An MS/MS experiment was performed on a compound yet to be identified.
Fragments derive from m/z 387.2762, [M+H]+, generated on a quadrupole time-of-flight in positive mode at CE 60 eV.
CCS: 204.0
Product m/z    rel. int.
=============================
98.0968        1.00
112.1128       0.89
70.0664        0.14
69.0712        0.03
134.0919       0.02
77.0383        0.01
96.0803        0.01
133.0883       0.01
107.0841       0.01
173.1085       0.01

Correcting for [M+H]+, the parent compound comes out at 387.2762 - 1.0073 = 386.2689 Da.
Elemental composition C22H34N4O2 (+1.9 ppm, RDBE 8), picked from 26 formulas within 10 ppm.
Peak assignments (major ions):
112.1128 C7H14N+, loss of C15H21N3O2
98.0968 C6H12N+, loss of C16H23N3O2
70.0664 C4H8N+, loss of C18H27N3O2
69.0712 C5H9+, loss of C17H26N4O2
Give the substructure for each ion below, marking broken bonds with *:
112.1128 *CN1CCC(C)CC1
This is N-{4-methyl-3-[2-(piperidin-1-yl)acetamido]phenyl}-2-(4-methylpiperidin-1-yl)acetamide (C22H34N4O2): Cc1ccc(NC(=O)CN2CCC(C)CC2)cc1NC(=O)CN1CCCCC1
